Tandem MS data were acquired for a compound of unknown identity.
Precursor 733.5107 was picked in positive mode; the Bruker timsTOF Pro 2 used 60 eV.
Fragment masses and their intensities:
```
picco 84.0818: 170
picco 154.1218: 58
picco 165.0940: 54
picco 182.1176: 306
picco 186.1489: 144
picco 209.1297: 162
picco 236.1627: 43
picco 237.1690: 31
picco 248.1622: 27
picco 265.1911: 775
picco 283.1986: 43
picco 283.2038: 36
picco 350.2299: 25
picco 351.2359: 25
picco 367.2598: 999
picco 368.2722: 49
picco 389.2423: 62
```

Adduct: [2M+H]+
Formula: C20H34N2O4
Smiles: CC(C)CC1CC(C(=O)N2CCC(OCC3CCCO3)CC2)CC(=O)N1
